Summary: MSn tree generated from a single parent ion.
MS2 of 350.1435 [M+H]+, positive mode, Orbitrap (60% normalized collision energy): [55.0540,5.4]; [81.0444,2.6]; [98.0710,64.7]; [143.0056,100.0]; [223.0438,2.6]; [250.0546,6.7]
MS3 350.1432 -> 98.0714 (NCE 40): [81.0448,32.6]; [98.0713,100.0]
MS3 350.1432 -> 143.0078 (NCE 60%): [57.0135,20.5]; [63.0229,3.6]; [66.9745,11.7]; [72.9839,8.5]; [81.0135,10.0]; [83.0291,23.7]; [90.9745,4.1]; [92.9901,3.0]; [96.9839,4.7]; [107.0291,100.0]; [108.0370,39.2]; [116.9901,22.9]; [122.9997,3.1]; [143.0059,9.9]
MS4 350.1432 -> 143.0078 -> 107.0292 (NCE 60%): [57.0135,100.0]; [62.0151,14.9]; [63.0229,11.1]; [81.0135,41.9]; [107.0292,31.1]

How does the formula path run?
C18H22ClFN3O+ -(C14H14ClFO)-> C4H8N3+
Which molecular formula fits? C18H21ClFN3O. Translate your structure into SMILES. Cc1cc(NC(=O)Cc2ccc(F)c(Cl)c2)n(C2CCCCC2)n1.
